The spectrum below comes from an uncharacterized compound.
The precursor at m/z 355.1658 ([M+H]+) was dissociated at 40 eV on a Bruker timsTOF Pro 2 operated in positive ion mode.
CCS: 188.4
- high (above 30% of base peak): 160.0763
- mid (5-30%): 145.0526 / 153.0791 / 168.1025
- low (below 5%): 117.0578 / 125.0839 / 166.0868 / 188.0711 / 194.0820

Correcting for [M+H]+, the parent compound comes out at 355.1658 - 1.0073 = 354.1585 Da.
Candidates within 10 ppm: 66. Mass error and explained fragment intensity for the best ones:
C20H22N2O4 +1.6 ppm, 100%
C17H23FN2O5 -1.6 ppm, 100%
C15H23ClN6O2 +4.0 ppm, 100%
C14H23N6O3P +4.5 ppm, 100%
C13H19FN8O3 +6.0 ppm, 100%
Parsimony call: C20H22N2O4 (+1.6 ppm, RDBE 11) beats C17H23FN2O5, which covers the fragments equally but needs more heteroatom kinds.
Going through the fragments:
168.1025 C9H14NO2+, loss of C11H9NO2
160.0763 C10H10NO+, loss of C10H13NO3
153.0791 C8H11NO2+, loss of C12H12NO2
145.0526 C9H7NO+, loss of C11H16NO3
117.0578 C8H7N+, loss of C12H16NO4
Substructures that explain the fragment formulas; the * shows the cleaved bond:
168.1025 *N(C)c1cc(OC)cc(OC)c1
160.0763 *Cc1c[nH]c2ccc(OC)cc12
145.0526 *c1c[nH]c2ccc(OC)cc12
117.0578 *c1ccc2[nH]cc(*)c2c1
Structure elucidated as c1(CC(=O)N(C)c2cc(OC)cc(OC)c2)c[nH]c2ccc(OC)cc12; its formula is C20H22N2O4.
